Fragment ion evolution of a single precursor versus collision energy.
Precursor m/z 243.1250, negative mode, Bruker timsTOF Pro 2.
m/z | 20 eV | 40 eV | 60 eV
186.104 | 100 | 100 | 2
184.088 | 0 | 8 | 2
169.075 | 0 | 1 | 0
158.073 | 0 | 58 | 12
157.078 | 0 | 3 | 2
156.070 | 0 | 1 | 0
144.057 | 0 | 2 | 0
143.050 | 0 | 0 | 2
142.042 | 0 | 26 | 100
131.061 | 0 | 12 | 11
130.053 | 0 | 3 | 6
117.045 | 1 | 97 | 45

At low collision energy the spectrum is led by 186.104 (C11H12N3-); at high energy, 142.042 (C8H4N3-) takes over.
Question: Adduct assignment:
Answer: [M-H]-
Question: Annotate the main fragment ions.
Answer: 186.104 C11H12N3-, 158.073 C9H8N3-, 142.042 C8H4N3-, 131.061 C8H7N2-, 117.045 C7H5N2-
Question: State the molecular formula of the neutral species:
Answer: C13H16N4O
Question: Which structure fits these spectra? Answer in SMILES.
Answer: CNC(=O)N1CCCC1c1nc2ccccc2[nH]1
